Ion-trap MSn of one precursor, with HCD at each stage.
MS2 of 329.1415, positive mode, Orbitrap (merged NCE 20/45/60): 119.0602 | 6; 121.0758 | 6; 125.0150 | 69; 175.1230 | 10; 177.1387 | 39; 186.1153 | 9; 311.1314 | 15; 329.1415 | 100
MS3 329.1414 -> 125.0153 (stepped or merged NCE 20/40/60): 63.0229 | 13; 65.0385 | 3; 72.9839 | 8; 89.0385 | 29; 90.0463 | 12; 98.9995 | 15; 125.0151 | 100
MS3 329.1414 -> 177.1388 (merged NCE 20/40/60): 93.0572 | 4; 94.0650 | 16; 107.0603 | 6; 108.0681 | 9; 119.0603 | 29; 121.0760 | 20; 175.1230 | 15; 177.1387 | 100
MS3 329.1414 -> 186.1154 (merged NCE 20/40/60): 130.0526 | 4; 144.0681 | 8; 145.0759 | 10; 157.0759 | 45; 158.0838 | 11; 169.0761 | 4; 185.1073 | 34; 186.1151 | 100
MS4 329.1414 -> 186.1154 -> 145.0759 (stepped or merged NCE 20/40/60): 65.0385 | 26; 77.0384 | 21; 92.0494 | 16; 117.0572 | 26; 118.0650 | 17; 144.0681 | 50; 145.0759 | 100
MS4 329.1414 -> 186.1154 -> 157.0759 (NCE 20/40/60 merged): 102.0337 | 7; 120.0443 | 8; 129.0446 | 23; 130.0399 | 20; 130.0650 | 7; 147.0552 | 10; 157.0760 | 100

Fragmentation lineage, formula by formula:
C19H22ClN2O+ -(C12H16N2O)-> C7H6Cl+
C19H22ClN2O+ -(C8H5ClO)-> C11H17N2+
C19H22ClN2O+ -(C7H8ClO)-> C12H14N2+ -(C3H5)-> C9H9N2+
C19H22ClN2O+ -(C7H8ClO)-> C12H14N2+ -(C2H5)-> C10H9N2+
Adduct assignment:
[M+H]+
So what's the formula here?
C19H21ClN2O
Proposed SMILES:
O=C(Cc1ccc(Cl)cc1)Nc1ccccc1N1CCCCC1
